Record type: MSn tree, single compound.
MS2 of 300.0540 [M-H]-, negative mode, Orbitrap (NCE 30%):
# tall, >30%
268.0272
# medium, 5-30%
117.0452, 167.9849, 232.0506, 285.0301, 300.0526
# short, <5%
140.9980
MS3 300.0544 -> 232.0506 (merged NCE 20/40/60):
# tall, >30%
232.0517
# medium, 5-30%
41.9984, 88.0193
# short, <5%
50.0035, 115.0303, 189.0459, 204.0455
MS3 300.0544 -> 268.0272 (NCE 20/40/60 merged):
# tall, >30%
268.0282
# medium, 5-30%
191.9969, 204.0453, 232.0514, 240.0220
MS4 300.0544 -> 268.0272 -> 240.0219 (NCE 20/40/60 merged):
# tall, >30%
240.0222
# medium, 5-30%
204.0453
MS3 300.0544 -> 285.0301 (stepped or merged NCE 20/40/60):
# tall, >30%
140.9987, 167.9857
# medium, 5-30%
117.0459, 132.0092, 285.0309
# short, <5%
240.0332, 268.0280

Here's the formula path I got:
C15H11ClN3O2- -(CH5ClO)-> C14H6N3O-
C15H11ClN3O2- -(CH4O)-> C14H7ClN3O- -(N2)-> C14H7ClNO-
C15H11ClN3O2- -(CH3)-> C14H8ClN3O2-
{"formula": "C15H12ClN3O2", "smiles": "COc1ccc(Cl)cc1NC(=O)c1n[nH]c2ccccc12"}
